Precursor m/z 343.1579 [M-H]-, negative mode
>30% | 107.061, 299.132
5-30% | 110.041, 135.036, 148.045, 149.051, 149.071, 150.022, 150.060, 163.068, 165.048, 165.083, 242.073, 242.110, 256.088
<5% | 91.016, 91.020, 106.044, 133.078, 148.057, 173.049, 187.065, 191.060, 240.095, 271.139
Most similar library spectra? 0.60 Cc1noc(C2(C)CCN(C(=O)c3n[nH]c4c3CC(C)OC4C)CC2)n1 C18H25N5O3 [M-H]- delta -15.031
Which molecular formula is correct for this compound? C18H21FN4O2
What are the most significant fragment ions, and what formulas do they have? 299.132 C16H16FN4O-; 165.083 C9H10FN2-; 165.048 C8H6FN2O-; 163.068 C9H8FN2-; 107.061 C6H7N2-
What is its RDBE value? 10
Inferred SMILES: CC1Cc2c(C(=O)N3CCN(C)c4cc(F)ccc43)n[nH]c2C(C)O1
Instrument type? Bruker timsTOF Pro 2
Which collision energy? 40 eV
CCS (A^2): 187.2
